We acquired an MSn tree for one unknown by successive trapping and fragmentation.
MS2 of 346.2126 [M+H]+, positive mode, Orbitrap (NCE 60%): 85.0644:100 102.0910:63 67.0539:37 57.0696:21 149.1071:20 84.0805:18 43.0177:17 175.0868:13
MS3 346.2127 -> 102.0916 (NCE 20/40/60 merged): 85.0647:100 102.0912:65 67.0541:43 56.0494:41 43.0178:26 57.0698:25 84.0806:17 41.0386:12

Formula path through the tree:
C19H28N3O3+ -(C14H16N2O2)-> C5H12NO+
Q: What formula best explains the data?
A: C19H27N3O3
Q: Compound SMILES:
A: CC(C)C(=O)N1CCCc2ccc(NC(=O)NCC3CCCO3)cc21
